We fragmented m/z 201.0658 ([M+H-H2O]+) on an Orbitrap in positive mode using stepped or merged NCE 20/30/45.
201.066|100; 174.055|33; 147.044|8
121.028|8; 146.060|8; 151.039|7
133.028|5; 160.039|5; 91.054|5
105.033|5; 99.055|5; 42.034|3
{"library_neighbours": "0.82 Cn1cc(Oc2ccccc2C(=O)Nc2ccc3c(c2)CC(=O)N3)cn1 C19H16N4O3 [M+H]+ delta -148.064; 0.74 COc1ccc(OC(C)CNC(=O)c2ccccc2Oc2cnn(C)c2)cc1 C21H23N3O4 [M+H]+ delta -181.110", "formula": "C11H10N2O3", "fragments": "121.028 C7H5O2+, 105.033 C7H5O+, 99.055 C4H7N2O+", "rdbe": "8", "smiles": "Cn1cc(Oc2ccccc2C(=O)O)cn1"}
